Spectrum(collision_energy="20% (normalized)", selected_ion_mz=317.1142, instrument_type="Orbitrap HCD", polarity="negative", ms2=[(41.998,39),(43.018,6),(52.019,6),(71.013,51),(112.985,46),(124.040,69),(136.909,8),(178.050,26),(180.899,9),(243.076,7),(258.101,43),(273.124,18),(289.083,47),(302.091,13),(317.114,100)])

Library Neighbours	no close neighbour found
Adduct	[M-H]-
Neutral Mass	318.1216
Formula	C16H18N2O5
Neutral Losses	C2H4 (ethylene) to 289.083
Smiles	N(C(=O)c1cc(OC)c(OC)c(OC)c1)c1onc2c1CCC2
